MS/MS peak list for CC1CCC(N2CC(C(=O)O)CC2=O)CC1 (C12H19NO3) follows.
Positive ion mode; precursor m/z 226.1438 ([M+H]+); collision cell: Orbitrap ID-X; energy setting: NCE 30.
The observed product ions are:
55.054 204
69.069 32
84.044 179
97.101 202
112.039 49
130.049 999
130.086 27
226.144 143
